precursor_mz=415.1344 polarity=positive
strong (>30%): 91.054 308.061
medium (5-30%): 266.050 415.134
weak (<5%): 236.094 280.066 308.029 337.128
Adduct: [M+H]+
Neutral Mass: 414.1263
Formula: C22H18N6OS
Rdbe: 17
Groups: amide, thioether, benzene ring, pyrazole
Name: N-BENZYL-2-[(9-PHENYLPYRAZOLO[1,5-A][1,2,4]TRIAZOLO[3,4-C]PYRAZIN-3-YL)SULFANYL]ACETAMIDE
Smiles: O=C(CSc1nnc2c3cc(-c4ccccc4)nn3ccn12)NCc1ccccc1
Instrument: Orbitrap ID-X
Collision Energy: NCE 30
